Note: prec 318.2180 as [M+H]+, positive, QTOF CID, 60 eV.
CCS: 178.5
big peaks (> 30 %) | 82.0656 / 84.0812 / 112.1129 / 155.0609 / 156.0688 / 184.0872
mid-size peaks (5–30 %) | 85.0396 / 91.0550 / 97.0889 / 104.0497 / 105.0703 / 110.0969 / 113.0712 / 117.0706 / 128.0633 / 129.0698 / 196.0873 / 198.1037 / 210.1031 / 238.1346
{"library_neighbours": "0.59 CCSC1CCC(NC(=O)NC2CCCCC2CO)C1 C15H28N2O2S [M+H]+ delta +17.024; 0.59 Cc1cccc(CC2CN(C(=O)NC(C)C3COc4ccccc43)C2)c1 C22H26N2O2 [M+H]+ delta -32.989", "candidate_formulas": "C18H27N3O2 (+1.2 ppm), C13H28ClN7 (+3.9 ppm), C16H32NO3P (-4.0 ppm), C11H24FN9O (+6.1 ppm), C16H26F3N3 (+9.0 ppm); 12 CHNOPSFCl formulas within 10 ppm", "formula": "C18H27N3O2", "fragments": "156.0688 C10H8N2+; 155.0609 C10H7N2+; 117.0706 C9H9+; 112.1129 C7H14N+; 110.0969 C7H12N+; 105.0703 C8H9+; 84.0812 C5H10N+; 82.0656 C5H8N+", "smiles": "CCN1CC(C)C(NC(=O)NCC2Cc3ccccc3CO2)C1"}
